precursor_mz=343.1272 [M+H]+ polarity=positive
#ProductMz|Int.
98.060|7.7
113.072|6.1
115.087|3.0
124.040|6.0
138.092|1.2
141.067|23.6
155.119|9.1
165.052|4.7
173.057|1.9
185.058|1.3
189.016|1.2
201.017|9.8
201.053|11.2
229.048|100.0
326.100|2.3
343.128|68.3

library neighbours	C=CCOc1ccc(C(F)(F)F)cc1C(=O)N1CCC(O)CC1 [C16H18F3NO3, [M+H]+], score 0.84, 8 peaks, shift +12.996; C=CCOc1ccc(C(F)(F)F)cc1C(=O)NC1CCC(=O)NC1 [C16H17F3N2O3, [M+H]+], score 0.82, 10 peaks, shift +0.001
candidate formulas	C11H20F6N2OS (-0.4 ppm), C17H21F2O3P (+0.8 ppm), C16H17F3N2O3 (+2.3 ppm), C19H22N2S2 (-7.4 ppm); 76 CHNOPSFCl formulas within 10 ppm
formula	C16H17F3N2O3
fragments	229.048 C11H8F3O2+; 201.053 C10H8F3O+; 201.017 C9H4F3O2+; 113.072 C5H9N2O+; 98.060 C5H8NO+
smiles	C=CCOc1ccc(C(F)(F)F)cc1C(=O)N1CCC(C(N)=O)C1
name	1-[2-(prop-2-en-1-yloxy)-5-(trifluoromethyl)benzoyl]pyrrolidine-3-carboxamide
instrument	Bruker timsTOF Pro 2
collision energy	20 eV
ccs	174.9
